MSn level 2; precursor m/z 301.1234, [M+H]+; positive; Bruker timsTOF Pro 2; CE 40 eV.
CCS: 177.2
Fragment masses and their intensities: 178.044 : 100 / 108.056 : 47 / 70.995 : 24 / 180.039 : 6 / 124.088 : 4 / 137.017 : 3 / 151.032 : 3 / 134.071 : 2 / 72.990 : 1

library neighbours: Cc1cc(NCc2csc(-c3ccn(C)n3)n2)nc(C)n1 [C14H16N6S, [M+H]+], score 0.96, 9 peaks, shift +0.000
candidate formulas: C14H16N6S (+1.4 ppm), C11H14F2N6O2 (+5.0 ppm), C10H16N6O5 (-7.0 ppm), C12H22ClFO5 (+7.1 ppm), C10H22ClFN4OS (-8.5 ppm); 41 CHNOPSFCl formulas within 10 ppm
formula: C14H16N6S
smiles: C(Nc1cc(CC)ncn1)c1csc(-c2ccn(C)n2)n1
name: 6-ethyl-N-{[2-(1-methyl-1H-pyrazol-3-yl)-1,3-thiazol-4-yl]methyl}pyrimidin-4-amine
